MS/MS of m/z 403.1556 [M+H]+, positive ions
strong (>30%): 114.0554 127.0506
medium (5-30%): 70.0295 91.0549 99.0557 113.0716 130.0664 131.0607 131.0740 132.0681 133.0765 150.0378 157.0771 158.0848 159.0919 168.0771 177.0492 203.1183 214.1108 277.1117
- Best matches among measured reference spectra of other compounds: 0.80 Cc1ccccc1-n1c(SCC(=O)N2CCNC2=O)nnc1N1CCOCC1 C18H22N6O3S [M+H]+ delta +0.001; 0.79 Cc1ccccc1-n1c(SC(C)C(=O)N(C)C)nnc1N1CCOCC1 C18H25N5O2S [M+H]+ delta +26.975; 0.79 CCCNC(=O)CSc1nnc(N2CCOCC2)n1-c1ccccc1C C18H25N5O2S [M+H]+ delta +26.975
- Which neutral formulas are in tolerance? C15H23FN6O4S (-0.6 ppm), C18H22N6O3S (+2.3 ppm), C17H24ClFN4O4 (+3.3 ppm), C21H24FN2O3P (-6.3 ppm); 145 CHNOPSFCl formulas within 10 ppm
- Neutral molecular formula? C18H22N6O3S
- Which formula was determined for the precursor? C18H23N6O3S+
- Write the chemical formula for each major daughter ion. 277.1117 C13H17N4OS+; 127.0506 C5H7N2O2+; 114.0554 C5H8NO2+; 99.0557 C4H7N2O+; 91.0549 C7H7+; 70.0295 C3H4NO+
- Deduced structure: c1(N2CCOCC2)nnc(SCC(=O)N2CCNC2=O)n1-c1ccc(C)cc1
- Which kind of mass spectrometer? Bruker timsTOF Pro 2
- Collision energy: 60 eV
- Collision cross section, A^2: 196.8
